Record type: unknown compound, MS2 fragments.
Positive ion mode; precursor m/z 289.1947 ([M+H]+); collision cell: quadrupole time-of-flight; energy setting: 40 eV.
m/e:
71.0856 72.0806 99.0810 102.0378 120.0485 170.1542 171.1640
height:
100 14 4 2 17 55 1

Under [M+H]+, neutral M equals 289.1947 - 1.0073 = 288.1874 Da.
Elemental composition C14H28N2O2S (+1.0 ppm, RDBE 2), picked from 10 formulas within 10 ppm.
Candidate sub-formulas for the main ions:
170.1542 C10H20NO+, loss of C4H9NOS
120.0485 C4H10NOS+, loss of C10H19NO
99.0810 C6H11O+, loss of C8H18N2OS
72.0806 C4H10N+, loss of C10H19NO2S
71.0856 C5H11+, loss of C9H18N2O2S
Substructure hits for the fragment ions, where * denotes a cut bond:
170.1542 *C(C)(C)CNC(=O)C(C)(C)CC
120.0485 *N1CCS(=O)CC1
99.0810 *C(=O)C(C)(C)CC
72.0806 *NCC(*)(C)C
Identified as C1CS(=O)CCN1C(C)(C)CNC(=O)C(C)(C)CC (molecular formula C14H28N2O2S).
Some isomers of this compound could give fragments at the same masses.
